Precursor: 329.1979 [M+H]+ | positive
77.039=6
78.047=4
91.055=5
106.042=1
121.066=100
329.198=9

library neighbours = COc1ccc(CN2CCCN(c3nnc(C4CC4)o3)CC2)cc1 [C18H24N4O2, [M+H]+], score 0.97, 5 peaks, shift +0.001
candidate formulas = C18H24N4O2 (+2.1 ppm), C10H29ClN8S (-5.5 ppm), C15H30F2O3S (+6.9 ppm); 29 CHNOPSFCl formulas within 10 ppm
formula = C18H24N4O2
fragments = 121.066 C8H9O+; 91.055 C7H7+; 77.039 C6H5+
diagnostic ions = 121.066 = methoxybenzyl, 91.055 = benzyl/tropylium, 77.039 = phenyl
smiles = COc1ccc(Cn2ccc(NC(=O)N3CCCC3(C)C)n2)cc1
name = N-{1-[(4-methoxyphenyl)methyl]-1H-pyrazol-3-yl}-2,2-dimethylpyrrolidine-1-carboxamide
instrument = Bruker timsTOF Pro 2
collision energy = 20/40/60 eV combined
ccs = 184.6
